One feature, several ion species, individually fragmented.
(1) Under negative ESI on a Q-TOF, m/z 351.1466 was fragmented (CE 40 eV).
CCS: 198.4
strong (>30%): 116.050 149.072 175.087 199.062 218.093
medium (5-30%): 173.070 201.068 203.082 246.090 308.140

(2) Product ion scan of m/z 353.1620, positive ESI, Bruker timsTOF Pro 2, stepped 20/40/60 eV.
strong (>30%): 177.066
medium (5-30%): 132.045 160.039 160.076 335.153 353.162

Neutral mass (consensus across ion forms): 352.1539 from 351.1466 as [M-H]-; 352.1547 from 353.1620 as [M+H]+
formula	C19H20N4O3
fragments	from the [M-H]- precursor, 246.090 C12H12N3O3-, 201.068 C11H9N2O2-, 175.087 C10H11N2O-, 149.072 C8H9N2O-, 116.050 C8H6N-
smiles	NC(=O)NCc1ccc(C(=O)NC2CCN(c3ccccc3)C2=O)cc1
